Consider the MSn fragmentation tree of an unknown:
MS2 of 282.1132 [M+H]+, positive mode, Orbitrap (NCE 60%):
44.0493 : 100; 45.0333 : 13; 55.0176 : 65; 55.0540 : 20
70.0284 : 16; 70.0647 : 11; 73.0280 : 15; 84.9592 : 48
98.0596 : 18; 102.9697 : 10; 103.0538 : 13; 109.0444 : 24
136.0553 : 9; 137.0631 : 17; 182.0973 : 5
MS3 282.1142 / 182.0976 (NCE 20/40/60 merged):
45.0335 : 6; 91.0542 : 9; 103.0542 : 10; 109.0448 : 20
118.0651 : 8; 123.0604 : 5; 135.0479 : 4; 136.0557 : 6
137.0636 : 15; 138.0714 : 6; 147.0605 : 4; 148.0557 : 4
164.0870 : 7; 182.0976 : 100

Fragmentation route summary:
C14H17FNO4+, minus C4H4O3 gives C10H13FNO+
Neutral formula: C14H16FNO4. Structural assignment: O=C(O)CCC(=O)N1CCOC(c2ccc(F)cc2)C1.
